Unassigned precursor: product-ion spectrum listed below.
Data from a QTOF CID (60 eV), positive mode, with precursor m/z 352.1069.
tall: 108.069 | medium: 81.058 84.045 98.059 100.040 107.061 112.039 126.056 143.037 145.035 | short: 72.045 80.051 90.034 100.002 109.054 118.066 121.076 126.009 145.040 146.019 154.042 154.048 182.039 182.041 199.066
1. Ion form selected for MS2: [M+H]+
2. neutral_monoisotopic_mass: 351.0986
3. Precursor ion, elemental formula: C16H19ClN3O4+
4. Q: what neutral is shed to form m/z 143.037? C10H11NO4
5. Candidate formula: C16H18ClN3O4
6. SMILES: CCC(=O)Nc1ccc(Cl)c(NC(=O)CCN2C(=O)CCC2=O)c1
